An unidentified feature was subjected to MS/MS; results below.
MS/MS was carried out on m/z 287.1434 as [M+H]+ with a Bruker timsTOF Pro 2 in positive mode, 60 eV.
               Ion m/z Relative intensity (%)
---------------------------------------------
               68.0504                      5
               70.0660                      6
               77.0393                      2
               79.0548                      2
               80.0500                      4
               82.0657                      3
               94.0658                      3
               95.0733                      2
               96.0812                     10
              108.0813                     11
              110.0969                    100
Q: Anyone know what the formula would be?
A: C13H22N2O3S
Q: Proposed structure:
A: CS(=O)(=O)C1(CNC(=O)C2CCCN2C2CC2)CC1
